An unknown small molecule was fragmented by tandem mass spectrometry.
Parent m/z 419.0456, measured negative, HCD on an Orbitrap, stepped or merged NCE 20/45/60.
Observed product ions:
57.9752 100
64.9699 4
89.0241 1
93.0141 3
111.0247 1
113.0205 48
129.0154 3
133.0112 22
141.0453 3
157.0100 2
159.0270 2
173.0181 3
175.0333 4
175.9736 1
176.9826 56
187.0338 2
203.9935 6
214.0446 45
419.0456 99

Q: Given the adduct [M-H]-, what is the neutral mass? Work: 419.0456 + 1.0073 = 420.0529 Da.
formula_candidates=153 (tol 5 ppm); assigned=C18H14F2N4O2S2; error=+0.6 ppm; rdbe=13
Identify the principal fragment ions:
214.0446 C11H8N3S-, loss of C7H5F2NO2S
203.9935 C7H4F2NO2S-, loss of C11H9N3S
176.9826 C6H3F2O2S-, loss of C12H10N4S
113.0205 C6H3F2-, loss of C12H10N4O2S2
93.0141 C6H2F-, loss of C12H11FN4O2S2
64.9699 HO2S-, loss of C18H12F2N4S
Answer: 3,5-DIFLUORO-N-({2-METHYL-6-PHENYLIMIDAZO[2,1-B][1,3,4]THIADIAZOL-5-YL}METHYL)BENZENE-1-SULFONAMIDE; C18H14F2N4O2S2; Cc1nn2c(CNS(=O)(=O)c3cc(F)cc(F)c3)c(-c3ccccc3)nc2s1
